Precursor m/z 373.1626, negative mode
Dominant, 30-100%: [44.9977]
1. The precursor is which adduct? [M+HCOO]-
2. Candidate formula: C16H20N6O2
3. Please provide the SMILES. c1(-n2ccnn2)cccc(C(=O)N2CCN(C(=O)NCC)CC2)c1
4. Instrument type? Orbitrap ID-X
5. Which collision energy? NCE 15/20/60 merged
